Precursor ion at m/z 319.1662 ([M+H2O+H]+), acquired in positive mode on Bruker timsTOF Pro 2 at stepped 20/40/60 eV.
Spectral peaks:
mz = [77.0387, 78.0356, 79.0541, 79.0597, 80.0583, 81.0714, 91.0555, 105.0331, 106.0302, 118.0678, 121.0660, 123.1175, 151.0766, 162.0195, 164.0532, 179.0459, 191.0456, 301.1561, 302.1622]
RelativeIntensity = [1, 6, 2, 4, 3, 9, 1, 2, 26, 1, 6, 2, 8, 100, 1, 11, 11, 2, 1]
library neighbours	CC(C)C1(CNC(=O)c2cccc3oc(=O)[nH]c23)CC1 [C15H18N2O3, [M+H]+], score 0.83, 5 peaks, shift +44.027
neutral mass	300.1474
formula	C17H20N2O3
smiles	C1CCC12CN(C(=O)c1ncoc1-c1ccco1)CCC2C
